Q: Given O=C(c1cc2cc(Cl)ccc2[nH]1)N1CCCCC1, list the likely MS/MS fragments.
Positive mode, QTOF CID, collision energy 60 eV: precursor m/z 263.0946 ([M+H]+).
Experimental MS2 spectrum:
- DOMINANT, >30%: 123.001
- INTERMEDIATE, 5-30%: 150.011 [C8H5ClN+]; 86.098 [C5H12N+]
- MINOR, <5%: 178.007 [C9H5ClNO+]; 114.034 [C8H4N+]; 96.985
